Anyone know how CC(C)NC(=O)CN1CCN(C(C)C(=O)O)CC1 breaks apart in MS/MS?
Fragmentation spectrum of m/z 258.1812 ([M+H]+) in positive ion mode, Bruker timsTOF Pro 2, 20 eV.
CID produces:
high, 30-100% | 171.114	212.177	258.182
mid, 5-30% | 98.084	127.124
